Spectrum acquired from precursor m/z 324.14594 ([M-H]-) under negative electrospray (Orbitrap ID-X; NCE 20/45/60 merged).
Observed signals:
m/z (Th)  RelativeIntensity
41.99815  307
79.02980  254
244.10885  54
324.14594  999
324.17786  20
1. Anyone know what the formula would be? C17H19N5O2
2. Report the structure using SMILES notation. NC(=O)c1ccc(N2CCCCC2)c(NC(=O)c2ccnnc2)c1
